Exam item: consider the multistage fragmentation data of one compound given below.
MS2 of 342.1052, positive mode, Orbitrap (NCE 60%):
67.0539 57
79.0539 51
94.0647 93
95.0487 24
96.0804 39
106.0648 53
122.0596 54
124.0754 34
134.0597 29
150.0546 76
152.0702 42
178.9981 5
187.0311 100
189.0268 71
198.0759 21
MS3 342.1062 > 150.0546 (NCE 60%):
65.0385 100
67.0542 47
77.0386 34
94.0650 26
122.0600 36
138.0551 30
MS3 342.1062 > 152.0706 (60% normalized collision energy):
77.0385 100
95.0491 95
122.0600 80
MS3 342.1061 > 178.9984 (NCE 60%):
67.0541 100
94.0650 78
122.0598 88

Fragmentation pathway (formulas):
C15H15F3N3O3+ -(C7H7F3N2O)-> C8H8NO2+
C15H15F3N3O3+ -(C7H5F3N2O)-> C8H10NO2+
How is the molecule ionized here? [M+H]+. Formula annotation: C15H14F3N3O3. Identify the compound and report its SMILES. O=C(Nc1ccc(C(F)(F)F)nc1)c1coc(C2CCOCC2)n1.
